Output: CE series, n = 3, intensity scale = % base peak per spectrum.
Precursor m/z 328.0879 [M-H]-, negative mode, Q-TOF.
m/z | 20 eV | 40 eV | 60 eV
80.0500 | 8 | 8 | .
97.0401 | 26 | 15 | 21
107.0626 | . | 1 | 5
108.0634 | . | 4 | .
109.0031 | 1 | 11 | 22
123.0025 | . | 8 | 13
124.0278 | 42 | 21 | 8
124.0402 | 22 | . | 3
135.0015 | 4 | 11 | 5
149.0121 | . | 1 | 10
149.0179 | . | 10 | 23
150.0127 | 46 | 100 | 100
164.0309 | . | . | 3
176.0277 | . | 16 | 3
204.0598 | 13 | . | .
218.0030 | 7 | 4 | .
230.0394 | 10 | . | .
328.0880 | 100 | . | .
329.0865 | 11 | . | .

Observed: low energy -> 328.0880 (C15H14N5O2S-) base peak; high energy -> 150.0127 (C6H4N3S-) base peak.
{"fragments": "230.0394 C11H8N3OS-, 204.0598 C10H10N3S-, 176.0277 C8H6N3S-, 150.0127 C6H4N3S-, 149.0179 C7H5N2S-, 135.0015 C6H3N2S-, 124.0402 C6H6NO2-, 109.0031 C4HN2O2-", "formula": "C15H15N5O2S", "smiles": "Cc1nocc1NC(=O)C1CCCN1c1ncnc2sccc12"}
